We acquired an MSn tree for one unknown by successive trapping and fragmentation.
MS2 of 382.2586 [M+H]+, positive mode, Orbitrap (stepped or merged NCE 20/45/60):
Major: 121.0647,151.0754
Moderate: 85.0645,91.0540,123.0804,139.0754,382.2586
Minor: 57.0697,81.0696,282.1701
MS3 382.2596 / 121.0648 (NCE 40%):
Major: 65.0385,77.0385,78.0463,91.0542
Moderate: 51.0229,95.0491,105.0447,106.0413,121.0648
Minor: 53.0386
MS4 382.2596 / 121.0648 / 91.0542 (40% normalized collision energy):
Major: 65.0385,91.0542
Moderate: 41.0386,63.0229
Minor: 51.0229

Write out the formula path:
C21H36NO5+, minus C13H27NO4 gives C8H9O+, minus CH2O gives C7H7+
formula: C21H35NO5
smiles: COc1ccc(OC)c(COCC(O)CN2C(C)(C)CC(O)CC2(C)C)c1
